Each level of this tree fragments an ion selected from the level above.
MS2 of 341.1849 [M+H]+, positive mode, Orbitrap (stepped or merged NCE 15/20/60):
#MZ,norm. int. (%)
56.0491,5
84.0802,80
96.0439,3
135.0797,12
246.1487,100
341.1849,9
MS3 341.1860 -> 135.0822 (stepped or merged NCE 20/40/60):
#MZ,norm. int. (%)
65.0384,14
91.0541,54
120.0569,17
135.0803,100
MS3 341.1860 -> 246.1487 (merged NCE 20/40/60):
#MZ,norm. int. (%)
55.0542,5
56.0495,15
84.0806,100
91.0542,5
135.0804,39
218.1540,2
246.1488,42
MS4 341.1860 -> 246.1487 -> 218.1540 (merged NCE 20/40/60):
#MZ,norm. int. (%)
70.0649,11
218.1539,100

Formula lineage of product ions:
C20H25N2O3+ -(C5H5NO)-> C15H20NO2+ -(CO)-> C14H20NO+
Give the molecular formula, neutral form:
C20H24N2O3
SMILES:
COc1ccc(CC(=O)N2CCCC(Oc3ccncc3)C2)cc1C
